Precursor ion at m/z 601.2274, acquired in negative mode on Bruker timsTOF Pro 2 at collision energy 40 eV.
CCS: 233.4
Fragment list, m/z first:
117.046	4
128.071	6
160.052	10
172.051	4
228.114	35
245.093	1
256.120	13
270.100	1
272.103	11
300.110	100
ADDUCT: [2M-H]-
FORMULA: C14H15N5O3
RDBE: 10
SMILES: CC1(C(=O)O)CCN(C(=O)c2ccc(-n3cnnn3)cc2)C1
